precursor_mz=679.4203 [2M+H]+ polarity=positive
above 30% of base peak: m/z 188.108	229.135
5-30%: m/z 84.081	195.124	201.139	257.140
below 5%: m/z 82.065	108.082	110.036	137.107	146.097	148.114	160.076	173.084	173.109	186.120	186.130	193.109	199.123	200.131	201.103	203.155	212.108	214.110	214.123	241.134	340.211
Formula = C19H25N5O
Fragments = 257.140 C14H17N4O+; 195.124 C9H15N4O+; 193.109 C9H13N4O+; 148.114 C10H14N+; 84.081 C5H10N+
Smiles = c1c(C)ccc2c1N(C(=O)c1nnn(C3CCNCC3)c1C)CCC2
Instrument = Bruker timsTOF Pro 2
Collision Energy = 60 eV
Ccs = 266.0
